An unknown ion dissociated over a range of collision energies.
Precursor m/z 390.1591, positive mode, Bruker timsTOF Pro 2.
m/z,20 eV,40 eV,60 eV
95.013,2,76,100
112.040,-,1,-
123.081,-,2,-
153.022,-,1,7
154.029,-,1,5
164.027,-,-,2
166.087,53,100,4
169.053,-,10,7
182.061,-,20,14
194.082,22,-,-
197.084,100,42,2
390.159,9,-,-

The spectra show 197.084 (C10H14ClN2+) as the strongest signal at low energy, with 95.013 (C5H3O2+) taking its place at high energy.
{"adduct": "[M+H]+", "fragments": "197.084 C10H14ClN2+, 194.082 C10H12NO3+, 169.053 C8H10ClN2+, 166.087 C9H12NO2+, 95.013 C5H3O2+", "formula": "C20H24ClN3O3", "smiles": "c1cc(Cl)cc2c1N(C)CCCN2C(=O)C(NC(=O)c1ccco1)C(C)C"}
